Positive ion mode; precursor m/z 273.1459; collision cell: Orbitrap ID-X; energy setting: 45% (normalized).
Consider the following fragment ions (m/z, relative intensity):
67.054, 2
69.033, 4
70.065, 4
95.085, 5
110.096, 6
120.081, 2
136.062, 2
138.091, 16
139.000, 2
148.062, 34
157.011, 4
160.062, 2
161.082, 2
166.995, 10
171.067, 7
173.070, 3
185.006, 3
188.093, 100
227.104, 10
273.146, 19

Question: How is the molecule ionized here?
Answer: [M+H]+
Question: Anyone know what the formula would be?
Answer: C13H16N6O
Question: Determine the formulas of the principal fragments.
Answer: 188.093 C9H10N5+, 148.062 C6H6N5+, 138.091 C8H12NO+
Question: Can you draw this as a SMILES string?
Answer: O=C1CCCN1C1CCN(c2ncnc3nc[nH]c23)C1
